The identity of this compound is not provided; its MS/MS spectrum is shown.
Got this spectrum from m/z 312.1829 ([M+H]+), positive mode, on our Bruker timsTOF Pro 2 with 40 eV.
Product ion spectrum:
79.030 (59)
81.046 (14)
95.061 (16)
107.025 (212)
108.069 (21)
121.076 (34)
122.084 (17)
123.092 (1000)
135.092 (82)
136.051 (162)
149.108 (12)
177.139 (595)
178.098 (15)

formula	C17H21N5O
smiles	C1(Cn2ccnc2C2N(C(=O)c3cccnn3)CC2(C)C)CC1
